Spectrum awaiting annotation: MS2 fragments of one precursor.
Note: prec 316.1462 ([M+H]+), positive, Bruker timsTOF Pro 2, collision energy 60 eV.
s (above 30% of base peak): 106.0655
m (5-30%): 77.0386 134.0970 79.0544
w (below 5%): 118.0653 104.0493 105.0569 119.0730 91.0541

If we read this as [M+H]+, the neutral should be 316.1462 - 1.0073 = 315.1389 Da.
Mass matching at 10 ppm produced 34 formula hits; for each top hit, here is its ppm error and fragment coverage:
C17H18FN3O2 +2.0 ppm, 100%
C20H17N3O +5.6 ppm, 100%
C12H16F3N7 -9.5 ppm, 100%
Fragment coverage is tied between C17H18FN3O2 and C20H17N3O; the assignment is C17H18FN3O2 (+2.0 ppm, RDBE 10).
Observed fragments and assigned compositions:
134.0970 C9H12N+, loss of C8H7FN2O2
118.0653 C8H8N+, loss of C9H11FN2O2
106.0655 C7H8N+, loss of C10H11FN2O2
79.0544 C6H7+, loss of C11H12FN3O2
77.0386 C6H5+, loss of C11H14FN3O2; phenyl
Product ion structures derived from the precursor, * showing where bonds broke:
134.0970 *CN(CC)c1ccccc1
118.0653 *N(CC)c1ccccc1
79.0544 *c1ccccc1
77.0386 *c1ccccc1
Formula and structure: C17H18FN3O2; CCN(CC(=O)Nc1ccc(F)c(C(N)=O)c1)c1ccccc1
